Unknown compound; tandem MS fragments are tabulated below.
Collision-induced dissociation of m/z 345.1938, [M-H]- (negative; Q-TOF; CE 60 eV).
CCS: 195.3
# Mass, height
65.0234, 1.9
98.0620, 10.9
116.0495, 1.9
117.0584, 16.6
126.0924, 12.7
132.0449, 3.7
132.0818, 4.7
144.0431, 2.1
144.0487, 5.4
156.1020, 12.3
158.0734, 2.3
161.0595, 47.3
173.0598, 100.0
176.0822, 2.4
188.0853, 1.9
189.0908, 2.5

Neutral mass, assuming [M-H]-: 345.1938 + 1.0073 = 346.2011 Da.
28 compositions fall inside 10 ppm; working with C18H26N4O3 (+1.7 ppm; RDBE 8).
My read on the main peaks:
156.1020 C8H14NO2-, loss of C10H11N3O
132.0818 C9H10N-, loss of C9H15N3O3
126.0924 C7H12NO-, loss of C11H13N3O2
117.0584 C8H7N-, loss of C10H18N3O3
98.0620 C5H8NO-, loss of C13H17N3O2
Output: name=2-ethyl-N-({1,4,6-trimethyl-3-oxo-1H,2H,3H-pyrazolo[3,4-b]pyridin-5-yl}methyl)oxane-4-carboxamide; formula=C18H26N4O3; smiles=CCC1CC(C(=O)NCc2c(C)nc3c(c2C)c(=O)[nH]n3C)CCO1
